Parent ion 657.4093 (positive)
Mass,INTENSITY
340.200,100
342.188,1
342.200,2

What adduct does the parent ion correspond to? [2M+Na]+
Which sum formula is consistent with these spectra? C18H27N3O2
Which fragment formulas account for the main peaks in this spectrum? 340.200 C18H27N3NaO2+
Which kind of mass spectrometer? Bruker timsTOF Pro 2
Energy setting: 20 eV
CCS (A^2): 276.6
